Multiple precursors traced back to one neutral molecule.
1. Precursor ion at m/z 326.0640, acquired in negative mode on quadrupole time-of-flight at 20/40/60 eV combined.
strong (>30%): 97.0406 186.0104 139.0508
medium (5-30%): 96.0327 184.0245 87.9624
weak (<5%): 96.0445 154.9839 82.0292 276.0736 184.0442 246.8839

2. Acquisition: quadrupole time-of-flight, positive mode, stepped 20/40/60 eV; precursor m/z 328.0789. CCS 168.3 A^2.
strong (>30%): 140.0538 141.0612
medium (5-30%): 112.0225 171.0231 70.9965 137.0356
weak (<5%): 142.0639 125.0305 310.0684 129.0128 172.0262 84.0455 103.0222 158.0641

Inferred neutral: 327.0713 from 326.0640 as [M-H]-; 327.0716 from 328.0789 as [M+H]+
{"formula": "C13H17N3O3S2", "fragments": "from the [M-H]- precursor, 186.0104 C6H6N2O3S-; 184.0245 C8H10NS2-; 139.0508 C6H7N2O2-; 97.0406 C4H5N2O-; 96.0327 C4H4N2O-", "smiles": "CCCc1nc(CS(=O)CC(=O)Nc2cc(C)on2)cs1"}
